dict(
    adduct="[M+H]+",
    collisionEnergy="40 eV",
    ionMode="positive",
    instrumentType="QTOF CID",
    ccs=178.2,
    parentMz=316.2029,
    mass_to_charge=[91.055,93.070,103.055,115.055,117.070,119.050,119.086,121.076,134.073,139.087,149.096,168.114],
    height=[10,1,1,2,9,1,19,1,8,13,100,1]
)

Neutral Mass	315.1947
Candidate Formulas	C15H26FN3O3 (-0.6 ppm), C18H25N3O2 (+3.0 ppm), C13H25F4N3O (+7.1 ppm); 19 CHNOPSFCl formulas within 10 ppm
Formula	C18H25N3O2
Diagnostic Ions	91.055 = benzyl/tropylium
Groups	methoxy, secondary amine, benzene ring, imidazole
Smiles	COc1ccc(C(C)NCC2CCOC2c2ncc[nH]2)cc1C
Name	{[(2R,3S)-2-(1H-imidazol-2-yl)oxolan-3-yl]methyl}[1-(4-methoxy-3-methylphenyl)ethyl]amine
